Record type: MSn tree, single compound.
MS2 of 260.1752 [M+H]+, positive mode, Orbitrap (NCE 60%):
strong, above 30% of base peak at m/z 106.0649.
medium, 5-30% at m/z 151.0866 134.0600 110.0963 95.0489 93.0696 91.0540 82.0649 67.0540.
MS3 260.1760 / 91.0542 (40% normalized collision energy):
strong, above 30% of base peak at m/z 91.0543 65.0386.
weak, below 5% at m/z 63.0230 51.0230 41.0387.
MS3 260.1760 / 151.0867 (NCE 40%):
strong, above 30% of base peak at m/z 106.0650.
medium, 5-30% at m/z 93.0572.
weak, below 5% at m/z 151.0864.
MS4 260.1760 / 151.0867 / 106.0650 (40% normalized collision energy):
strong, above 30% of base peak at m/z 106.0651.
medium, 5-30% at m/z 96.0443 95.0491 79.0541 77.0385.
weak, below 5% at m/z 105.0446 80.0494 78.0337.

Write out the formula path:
C15H22N3O+, minus C8H15N3O gives C7H7+
C15H22N3O+, minus C7H11N gives C8H11N2O+, minus CH3NO gives C7H8N+
Question: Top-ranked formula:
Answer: C15H21N3O
Question: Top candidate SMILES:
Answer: c1cc(CCC(=O)NC2CC3CCC(C2)N3)ccn1
